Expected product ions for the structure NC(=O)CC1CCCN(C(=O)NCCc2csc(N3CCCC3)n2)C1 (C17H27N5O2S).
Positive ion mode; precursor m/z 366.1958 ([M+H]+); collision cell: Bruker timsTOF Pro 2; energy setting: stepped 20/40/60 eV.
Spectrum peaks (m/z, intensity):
85.012 5, 126.092 4 [C7H12NO+], 139.033 8 [C6H7N2S+], 143.119 15 [C7H15N2O+], 168.073 4 [C8H12N2S+], 181.080 100 [C9H13N2S+], 224.086 80 [C10H14N3OS+], 366.197 20 [C17H28N5O2S+]
